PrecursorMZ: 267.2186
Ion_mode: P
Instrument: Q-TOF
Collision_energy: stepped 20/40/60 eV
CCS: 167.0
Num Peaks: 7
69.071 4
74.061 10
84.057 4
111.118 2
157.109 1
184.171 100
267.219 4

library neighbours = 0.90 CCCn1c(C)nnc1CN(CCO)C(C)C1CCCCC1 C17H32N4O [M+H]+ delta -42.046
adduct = [M+H]+
formula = C14H26N4O
groups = alcohol, tertiary amine
smiles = CCC1CCC(N(CCO)Cc2ncnn2C)CC1
